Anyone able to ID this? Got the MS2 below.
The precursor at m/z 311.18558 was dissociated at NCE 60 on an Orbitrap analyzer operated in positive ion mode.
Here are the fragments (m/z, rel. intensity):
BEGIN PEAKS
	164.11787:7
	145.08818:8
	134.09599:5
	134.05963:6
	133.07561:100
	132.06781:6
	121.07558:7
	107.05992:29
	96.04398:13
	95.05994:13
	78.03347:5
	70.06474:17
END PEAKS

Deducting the [M+H]+ adduct from the precursor gives 311.18558 - 1.0073 = 310.1783 Da.
We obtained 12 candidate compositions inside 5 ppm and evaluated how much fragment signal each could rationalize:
C11H19FN10 +1.6 ppm, 91%
C8H20F2N10O -2.1 ppm, 32%
C18H22N4O -3.4 ppm, 100%
Checked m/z 96.04398 again - fits C5H6NO+ under C18H22N4O, nothing fits under C11H19FN10.
Fragment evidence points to C18H22N4O; deviation -3.4 ppm, 10 rings plus double bonds.
MS2 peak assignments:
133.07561 C8H9N2+, loss of C10H14N2O
107.05992 C6H7N2+, loss of C12H16N2O
96.04398 C5H6NO+, loss of C13H17N3
95.05994 C5H7N2+, loss of C13H16N2O
70.06474 C4H8N+, loss of C14H15N3O
The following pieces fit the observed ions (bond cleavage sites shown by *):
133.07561 *C1CN(c2ccccn2)C1
95.05994 *N(*)c1ccccn1
The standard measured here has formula C18H22N4O and structure Cc1ccc(NC(=O)N(C)C2CN(c3ccccn3)C2)cc1C.
